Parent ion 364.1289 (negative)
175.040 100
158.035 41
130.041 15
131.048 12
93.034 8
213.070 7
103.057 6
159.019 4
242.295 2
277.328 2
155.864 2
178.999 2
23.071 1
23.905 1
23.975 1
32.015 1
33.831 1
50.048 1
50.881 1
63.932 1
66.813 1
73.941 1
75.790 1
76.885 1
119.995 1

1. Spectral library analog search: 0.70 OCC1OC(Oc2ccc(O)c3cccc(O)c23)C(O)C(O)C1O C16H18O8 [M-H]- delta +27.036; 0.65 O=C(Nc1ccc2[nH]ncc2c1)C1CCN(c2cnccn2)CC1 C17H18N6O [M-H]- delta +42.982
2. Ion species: [M-H]-
3. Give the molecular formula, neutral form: C20H19N3O4
4. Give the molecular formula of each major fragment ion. 158.035 C8H4N3O-, 131.048 C9H7O-, 130.041 C7H4N3-
5. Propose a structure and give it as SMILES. O=C(Nc1ccc(-c2noc(=O)[nH]2)cc1)C1(c2ccccc2)CCOCC1
6. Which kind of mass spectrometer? Bruker timsTOF Pro 2
7. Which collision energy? 60 eV
8. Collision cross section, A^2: 201.0
